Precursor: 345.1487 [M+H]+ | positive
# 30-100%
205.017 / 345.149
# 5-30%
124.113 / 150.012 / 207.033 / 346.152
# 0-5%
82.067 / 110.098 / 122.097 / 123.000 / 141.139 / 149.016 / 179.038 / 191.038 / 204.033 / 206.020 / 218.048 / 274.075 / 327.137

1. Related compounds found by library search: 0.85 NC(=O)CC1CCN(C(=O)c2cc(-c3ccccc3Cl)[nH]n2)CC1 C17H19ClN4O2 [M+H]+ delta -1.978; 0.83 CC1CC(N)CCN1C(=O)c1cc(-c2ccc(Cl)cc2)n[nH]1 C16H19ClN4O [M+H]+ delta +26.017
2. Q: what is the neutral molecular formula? C18H21ClN4O
3. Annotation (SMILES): O=C(NCC1CCN(C2CC2)C1)c1cc(-c2ccccc2Cl)[nH]n1
4. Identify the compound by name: 5-(2-chlorophenyl)-N-[(1-cyclopropylpyrrolidin-3-yl)methyl]-1H-pyrazole-3-carboxamide
5. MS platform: Bruker timsTOF Pro 2
6. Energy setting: stepped 20/40/60 eV
7. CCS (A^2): 185.2
